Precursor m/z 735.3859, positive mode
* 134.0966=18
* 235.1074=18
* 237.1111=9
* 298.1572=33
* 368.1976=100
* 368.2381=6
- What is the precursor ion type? [2M+H]+
- Which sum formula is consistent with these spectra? C21H25N3O3
- Peak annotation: 368.1976 C21H26N3O3+, 235.1074 C12H15N2O3+, 134.0966 C9H12N+
- Molecular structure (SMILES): CN1CCN(C(=O)c2ccnc(OC3CCOC3)c2)C(c2ccccc2)C1
- Instrument: Bruker timsTOF Pro 2
- Energy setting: 40 eV
- CCS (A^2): 256.7
